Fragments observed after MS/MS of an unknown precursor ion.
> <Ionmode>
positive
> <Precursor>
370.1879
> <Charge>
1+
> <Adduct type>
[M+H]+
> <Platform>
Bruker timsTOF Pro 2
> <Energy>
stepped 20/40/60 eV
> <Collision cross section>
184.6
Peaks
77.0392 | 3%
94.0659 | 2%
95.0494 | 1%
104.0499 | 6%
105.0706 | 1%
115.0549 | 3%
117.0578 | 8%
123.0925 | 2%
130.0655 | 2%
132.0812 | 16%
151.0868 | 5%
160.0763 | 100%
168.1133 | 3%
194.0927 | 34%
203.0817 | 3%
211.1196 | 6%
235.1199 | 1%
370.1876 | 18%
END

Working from [M+H]+: M = 370.1879 - 1.0073 = 369.1806 Da.
Only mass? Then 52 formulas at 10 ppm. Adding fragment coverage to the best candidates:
C19H23N5O3 +1.4 ppm, 100%
C16H24FN5O4 -1.6 ppm, 100%
C14H24ClN9O +3.8 ppm, 100%
C13H24N9O2P +4.2 ppm, 100%
Fragment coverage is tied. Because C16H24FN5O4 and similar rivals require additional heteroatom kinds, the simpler C19H23N5O3 is chosen (+1.4 ppm; RDBE 11).
Product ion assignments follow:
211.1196 C9H15N4O2+, loss of C10H9NO
194.0927 C9H12N3O2+, loss of C10H12N2O
160.0763 C10H10NO+, loss of C9H14N4O2
151.0868 C8H11N2O+, loss of C11H13N3O2
132.0812 C9H10N+, loss of C10H14N4O3
117.0578 C8H7N+, loss of C11H17N4O3
104.0499 C7H6N+, loss of C12H18N4O3
Matched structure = 4-(3-methyl-1,2,4-oxadiazol-5-yl)-N-(5-oxo-1-phenylpyrrolidin-3-yl)piperidine-1-carboxamide, C19H23N5O3, Cc1noc(C2CCN(C(=O)NC3CC(=O)N(c4ccccc4)C3)CC2)n1
